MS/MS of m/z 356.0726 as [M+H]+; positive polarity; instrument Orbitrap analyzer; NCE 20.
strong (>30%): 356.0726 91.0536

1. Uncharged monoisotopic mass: 355.0658
2. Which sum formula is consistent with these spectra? C17H14ClN5S
3. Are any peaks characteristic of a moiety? 91.0536 = benzyl/tropylium
4. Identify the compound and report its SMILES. Clc1cccc(N2C=Nn3c(nnc3SCc3ccccc3)C2)c1
